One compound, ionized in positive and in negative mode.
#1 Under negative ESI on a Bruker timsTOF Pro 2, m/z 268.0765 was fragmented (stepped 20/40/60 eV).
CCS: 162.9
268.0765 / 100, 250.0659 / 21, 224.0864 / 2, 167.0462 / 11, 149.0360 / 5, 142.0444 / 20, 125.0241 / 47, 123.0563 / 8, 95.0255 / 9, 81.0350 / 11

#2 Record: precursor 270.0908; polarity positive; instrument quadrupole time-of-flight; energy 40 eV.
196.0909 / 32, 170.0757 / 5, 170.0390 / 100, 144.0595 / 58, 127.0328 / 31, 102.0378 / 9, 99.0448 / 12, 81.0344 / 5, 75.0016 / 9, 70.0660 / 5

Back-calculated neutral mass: 269.0838 from 268.0765 as [M-H]-, 269.0835 from 270.0908 as [M+H]+.
Which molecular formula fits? C11H15N3O3S
Which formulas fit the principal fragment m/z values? from the [M-H]- precursor, 250.0659 C11H12N3O2S-; 142.0444 C5H8N3S-; 125.0241 C6H5O3-; 81.0350 C5H5O-
Candidate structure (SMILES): C1(C(=O)O)CCC1C(=O)Nc1nnc(CCC)s1
What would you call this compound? rac-(1R,2R)-2-[(5-propyl-1,3,4-thiadiazol-2-yl)carbamoyl]cyclobutane-1-carboxylic acid
